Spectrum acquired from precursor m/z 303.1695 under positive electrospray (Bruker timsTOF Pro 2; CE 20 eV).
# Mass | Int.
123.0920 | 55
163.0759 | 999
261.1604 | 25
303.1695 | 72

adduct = [M+H]+
candidate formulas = C13H26F3O2P (-0.1 ppm), C17H22N2O3 (-2.7 ppm), C13H26N4S2 (+7.7 ppm); 21 CHNOPSFCl formulas within 10 ppm
formula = C17H22N2O3
fragments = 163.0759 C10H11O2+, 123.0920 C7H11N2+
name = 9-(4-methoxy-3,5-dimethylbenzoyl)-3,9-diazabicyclo[4.2.1]nonan-4-one
smiles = COc1c(C)cc(C(=O)N2C3CCC2CC(=O)NC3)cc1C
